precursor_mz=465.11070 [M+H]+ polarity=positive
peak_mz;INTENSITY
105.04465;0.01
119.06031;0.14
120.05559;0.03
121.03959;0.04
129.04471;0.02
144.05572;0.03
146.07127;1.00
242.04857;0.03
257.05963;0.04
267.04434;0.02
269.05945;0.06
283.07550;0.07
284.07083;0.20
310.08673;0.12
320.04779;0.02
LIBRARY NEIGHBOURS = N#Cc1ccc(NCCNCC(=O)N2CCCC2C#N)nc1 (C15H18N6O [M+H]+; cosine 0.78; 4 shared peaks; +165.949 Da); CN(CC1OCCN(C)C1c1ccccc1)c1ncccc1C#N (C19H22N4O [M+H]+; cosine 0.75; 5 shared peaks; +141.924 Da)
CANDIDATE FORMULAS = C22H18Cl2N8 (+0.6 ppm), C12H25Cl2F3N4O7 (-3.9 ppm), C16H18FN10O2PS (-4.8 ppm); 203 CHNOPSFCl formulas within 5 ppm
FORMULA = C22H18Cl2N8
FRAGMENTS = 269.05945 C14H10ClN4+, 146.07127 C8H8N3+, 119.06031 C7H7N2+
RDBE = 17
CLASS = Diazines / Pyrimidines and pyrimidine derivatives
SMILES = Cc1cnc(-c2cnc(NCCNc3ccc(C#N)cn3)nc2-c2ccc(Cl)cc2Cl)[nH]1
INSTRUMENT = Orbitrap ID-X
COLLISION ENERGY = NCE 60
